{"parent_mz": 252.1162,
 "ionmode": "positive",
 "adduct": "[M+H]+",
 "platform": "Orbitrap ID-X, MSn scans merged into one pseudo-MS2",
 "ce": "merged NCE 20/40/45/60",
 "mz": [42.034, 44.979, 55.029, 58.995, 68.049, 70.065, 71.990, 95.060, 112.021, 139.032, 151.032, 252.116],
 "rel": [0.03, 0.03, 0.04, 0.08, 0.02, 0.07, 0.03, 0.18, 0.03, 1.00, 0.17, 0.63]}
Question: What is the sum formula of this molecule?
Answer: C12H17N3OS
Question: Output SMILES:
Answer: C(NC1CCOCC1)c1c(C)nc2sccn12
